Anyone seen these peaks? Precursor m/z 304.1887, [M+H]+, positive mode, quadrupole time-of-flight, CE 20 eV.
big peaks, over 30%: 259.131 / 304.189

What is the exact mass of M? 303.1808. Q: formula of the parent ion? C14H22N7O+. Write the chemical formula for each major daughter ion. 259.131 C12H15N6O+. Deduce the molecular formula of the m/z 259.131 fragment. C12H15N6O+. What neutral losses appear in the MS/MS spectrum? C2H7N (dimethylamine or ethylamine) to 259.131. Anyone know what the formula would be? C14H21N7O. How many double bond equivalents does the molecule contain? 8. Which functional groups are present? alcohol, tertiary amine, pyrrolidine, pyrazole, pyrimidine. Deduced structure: CN(C)CC1CC(O)CN1c1cc(Nc2cn[nH]c2)ncn1.
